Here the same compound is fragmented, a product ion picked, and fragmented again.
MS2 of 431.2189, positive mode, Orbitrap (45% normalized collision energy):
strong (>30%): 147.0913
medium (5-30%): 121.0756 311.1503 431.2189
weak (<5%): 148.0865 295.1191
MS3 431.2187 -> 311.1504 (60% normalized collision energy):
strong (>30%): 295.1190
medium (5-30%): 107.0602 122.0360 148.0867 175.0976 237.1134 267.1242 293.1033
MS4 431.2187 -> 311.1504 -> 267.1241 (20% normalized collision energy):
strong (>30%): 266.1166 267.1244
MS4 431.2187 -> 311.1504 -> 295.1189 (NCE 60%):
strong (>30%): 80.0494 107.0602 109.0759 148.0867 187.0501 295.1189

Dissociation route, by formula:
C24H27N6O2+ -(C7H8N2)-> C17H19N4O2+ -(C2H4O)-> C15H15N4O+
C24H27N6O2+ -(C7H8N2)-> C17H19N4O2+ -(CH4)-> C16H15N4O2+
{"adduct": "[M+H]+", "formula": "C24H26N6O2", "smiles": "COc1ccc(-c2cc3nc(C)cc(N4CCN(c5ccccn5)CC4)n3n2)cc1OC"}
